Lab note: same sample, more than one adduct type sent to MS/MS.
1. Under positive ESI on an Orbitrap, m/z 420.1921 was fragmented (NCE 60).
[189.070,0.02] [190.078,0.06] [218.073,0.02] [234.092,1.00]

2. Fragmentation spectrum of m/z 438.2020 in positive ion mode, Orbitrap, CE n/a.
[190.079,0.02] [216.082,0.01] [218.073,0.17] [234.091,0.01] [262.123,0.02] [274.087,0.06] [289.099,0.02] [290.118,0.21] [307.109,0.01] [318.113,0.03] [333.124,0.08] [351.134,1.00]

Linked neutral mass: 437.1954 from 420.1921 as [M+H-H2O]+; 437.1947 from 438.2020 as [M+H]+
FORMULA	C24H27N3O5
FRAGMENTS	from the [M+H-H2O]+ precursor, 234.092 C16H12NO+; 190.078 C15H10+
CLASS	Benzene and substituted derivatives / Benzoic acids and derivatives
SMILES	CC(O)C(NC(=O)c1ccc(C#Cc2ccc(CN3CCOCC3)cc2)cc1)C(=O)NO
